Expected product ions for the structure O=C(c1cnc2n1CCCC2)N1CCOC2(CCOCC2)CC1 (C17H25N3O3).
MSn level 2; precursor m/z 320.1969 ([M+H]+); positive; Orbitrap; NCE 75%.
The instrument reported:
167.082	999
123.092	941	C7H11N2+
149.071	829	C8H9N2O+
122.084	796	C7H10N2+
56.049	729	C3H6N+
81.045	303	C4H5N2+
125.035	301
136.100	279
81.070	271	C6H9+
79.054	270	C6H7+
164.118	262	C9H14N3+
290.187	259	C16H24N3O2+
